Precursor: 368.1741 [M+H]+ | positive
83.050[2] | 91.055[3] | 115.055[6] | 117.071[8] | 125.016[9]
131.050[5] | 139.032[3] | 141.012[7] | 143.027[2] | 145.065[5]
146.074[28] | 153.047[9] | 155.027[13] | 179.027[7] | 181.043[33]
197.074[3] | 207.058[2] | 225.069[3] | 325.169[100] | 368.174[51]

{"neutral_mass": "367.1663", "formula": "C18H26ClN3O3", "fragments": "325.169 C17H26ClN2O2+, 181.043 C10H10ClO+, 155.027 C8H8ClO+, 153.047 C9H10Cl+, 125.016 C7H6Cl+", "groups": "tertiary amine; urea; benzene ring; aryl chloride", "smiles": "NC(=O)N1CCCN(Cc2cc(Cl)ccc2OCC2CCCO2)CC1", "instrument": "Bruker timsTOF Pro 2", "collision_energy": "20/40/60 eV combined", "ccs": "183.5"}
